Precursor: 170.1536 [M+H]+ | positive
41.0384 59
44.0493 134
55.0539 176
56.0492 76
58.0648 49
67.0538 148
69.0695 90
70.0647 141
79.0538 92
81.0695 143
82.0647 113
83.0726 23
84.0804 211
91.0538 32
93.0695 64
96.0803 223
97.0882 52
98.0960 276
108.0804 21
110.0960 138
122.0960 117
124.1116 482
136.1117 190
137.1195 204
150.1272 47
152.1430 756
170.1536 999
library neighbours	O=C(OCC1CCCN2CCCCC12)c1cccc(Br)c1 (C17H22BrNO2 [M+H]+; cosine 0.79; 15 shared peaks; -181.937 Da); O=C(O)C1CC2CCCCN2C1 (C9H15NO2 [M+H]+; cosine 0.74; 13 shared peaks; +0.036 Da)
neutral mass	169.1467
formula	C10H19NO
fragments	152.1430 C10H18N+; 137.1195 C9H15N+; 136.1117 C9H14N+; 124.1116 C8H14N+; 98.0960 C6H12N+; 96.0803 C6H10N+; 84.0804 C5H10N+; 55.0539 C4H7+
diagnostic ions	84.0804 = tetrahydropyridinium (piperidine type)
np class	Alkaloids; Lysine alkaloids; Quinolizidine alkaloids
smiles	OCC1CCCN2CCCCC12
name	Lupinine
reported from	Lupinus luteus, Lupinus pilosus, Lupinus angustifolius and others
instrument	Orbitrap ID-X
collision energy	60% (normalized)
